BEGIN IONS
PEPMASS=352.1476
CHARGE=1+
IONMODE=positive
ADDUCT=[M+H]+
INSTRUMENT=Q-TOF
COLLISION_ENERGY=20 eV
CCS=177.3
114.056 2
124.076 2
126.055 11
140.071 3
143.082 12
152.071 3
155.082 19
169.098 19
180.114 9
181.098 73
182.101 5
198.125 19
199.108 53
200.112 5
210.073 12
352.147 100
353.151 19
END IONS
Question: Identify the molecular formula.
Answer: C17H19F2N3O3
Question: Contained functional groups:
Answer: amide, lactam, benzene ring, aryl fluoride
Question: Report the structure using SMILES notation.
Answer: CNC(=O)C1CC(=O)N(C2CN(C(=O)Cc3cc(F)ccc3F)C2)C1
